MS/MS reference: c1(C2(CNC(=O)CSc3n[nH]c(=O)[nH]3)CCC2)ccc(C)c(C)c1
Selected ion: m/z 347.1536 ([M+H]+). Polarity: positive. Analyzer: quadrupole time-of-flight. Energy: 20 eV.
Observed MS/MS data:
**S, >30%** 173.133,347.154,119.086
**M, 5-30%** 190.159,158.003,175.029,67.054
**W, <5%** 241.075,130.007
